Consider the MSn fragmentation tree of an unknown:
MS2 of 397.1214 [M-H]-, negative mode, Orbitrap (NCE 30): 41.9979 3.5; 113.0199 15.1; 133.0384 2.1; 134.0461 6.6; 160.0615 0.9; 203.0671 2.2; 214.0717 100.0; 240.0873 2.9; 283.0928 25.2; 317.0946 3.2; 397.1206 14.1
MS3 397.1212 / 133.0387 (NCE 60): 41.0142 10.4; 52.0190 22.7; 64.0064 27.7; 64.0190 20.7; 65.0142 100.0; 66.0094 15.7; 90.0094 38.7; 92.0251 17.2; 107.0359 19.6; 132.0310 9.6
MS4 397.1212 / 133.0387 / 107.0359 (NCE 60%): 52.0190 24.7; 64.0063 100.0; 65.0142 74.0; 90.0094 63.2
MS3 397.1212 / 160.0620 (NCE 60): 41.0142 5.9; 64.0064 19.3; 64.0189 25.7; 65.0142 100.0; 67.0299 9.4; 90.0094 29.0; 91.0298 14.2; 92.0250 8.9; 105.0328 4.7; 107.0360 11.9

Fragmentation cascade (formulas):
C19H15F2N6O2-, minus C14H12F2NO2 gives C5H3N5-, minus CN gives C4H3N4-
C19H15F2N6O2-, minus C12H9F2NO2 gives C7H6N5-
FORMULA	C19H16F2N6O2
NAME	2,4-difluoro-N-(2-(4-((furan-2-ylmethyl)amino)-1H-pyrazolo(3,4-d)pyrimidin-1-yl)ethyl)benzamide
SMILES	O=C(NCCn1ncc2c(NCc3ccco3)ncnc21)c1ccc(F)cc1F
